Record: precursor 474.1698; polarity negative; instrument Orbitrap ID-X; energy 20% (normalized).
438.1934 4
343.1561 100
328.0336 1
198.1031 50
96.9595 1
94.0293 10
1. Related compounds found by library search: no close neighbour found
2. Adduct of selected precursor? [M+Cl]-
3. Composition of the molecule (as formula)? C26H25N5O2
4. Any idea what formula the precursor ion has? C26H25ClN5O2-
5. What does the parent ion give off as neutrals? ClH (hydrogen chloride) to 438.1934
6. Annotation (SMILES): c1(C2CC2)cc(NC(=O)NC(Cn2ccccc2=O)c2ccccc2)n(-c2ccccc2)n1
